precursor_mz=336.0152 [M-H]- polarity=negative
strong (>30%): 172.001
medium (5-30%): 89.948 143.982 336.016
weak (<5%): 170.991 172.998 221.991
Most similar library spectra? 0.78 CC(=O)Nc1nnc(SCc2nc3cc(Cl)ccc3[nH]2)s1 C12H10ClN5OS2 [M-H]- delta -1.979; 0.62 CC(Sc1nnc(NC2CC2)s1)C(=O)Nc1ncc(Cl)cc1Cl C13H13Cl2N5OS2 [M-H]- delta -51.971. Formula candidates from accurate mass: C13H12ClN5S2 (+0.6 ppm), C8H15ClF2N3O3PS (-1.1 ppm), C10H13ClFN5OS2 (-2.8 ppm), C15H12FNO3S2 (-5.3 ppm), C13H15Cl2FNO2P (+6.9 ppm); 102 CHNOPSFCl formulas within 10 ppm. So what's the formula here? C13H12ClN5S2. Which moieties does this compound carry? thioether, benzene ring, imidazole, aryl chloride. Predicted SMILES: c12cc(Cl)ccc1[nH]c(CSc1nnc(NC3CC3)s1)n2. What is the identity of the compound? 5-{[(5-chloro-1H-1,3-benzodiazol-2-yl)methyl]sulfanyl}-N-cyclopropyl-1,3,4-thiadiazol-2-amine. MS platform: Bruker timsTOF Pro 2. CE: 20 eV. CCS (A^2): 169.4.
